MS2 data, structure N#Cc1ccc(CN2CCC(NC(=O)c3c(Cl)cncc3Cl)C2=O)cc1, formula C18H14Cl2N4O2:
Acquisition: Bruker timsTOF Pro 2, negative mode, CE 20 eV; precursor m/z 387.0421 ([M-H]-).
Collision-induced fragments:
dominant (>30%) | 145.957 [C5H2Cl2N-], 240.078 [C13H10N3O2-]
intermediate (5-30%) | 143.061 [C9H7N2-]
CCS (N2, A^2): 186.4
